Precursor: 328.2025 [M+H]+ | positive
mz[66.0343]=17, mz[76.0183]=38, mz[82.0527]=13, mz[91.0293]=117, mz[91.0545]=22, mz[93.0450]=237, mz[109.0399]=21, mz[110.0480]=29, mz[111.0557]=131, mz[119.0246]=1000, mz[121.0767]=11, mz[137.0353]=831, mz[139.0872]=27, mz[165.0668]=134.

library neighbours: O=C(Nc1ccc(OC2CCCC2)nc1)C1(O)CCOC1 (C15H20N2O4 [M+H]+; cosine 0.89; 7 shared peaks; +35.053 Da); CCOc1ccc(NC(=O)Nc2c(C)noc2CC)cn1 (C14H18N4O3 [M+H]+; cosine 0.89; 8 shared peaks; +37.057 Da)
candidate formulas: C19H25N3O2 (+1.7 ppm), C11H30ClN7S (-6.0 ppm), C13H30ClN3O4 (+8.4 ppm); 27 CHNOPSFCl formulas within 10 ppm
formula: C19H25N3O2
fragments: 165.0668 C8H9N2O2+; 137.0353 C6H5N2O2+; 119.0246 C6H3N2O+; 111.0557 C5H7N2O+; 93.0450 C5H5N2+
rdbe: 9
smiles: CCn1cc(NC(=O)NC(C)(C)CCc2ccccc2)ccc1=O
instrument: Bruker timsTOF Pro 2
collision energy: 60 eV
ccs: 183.3
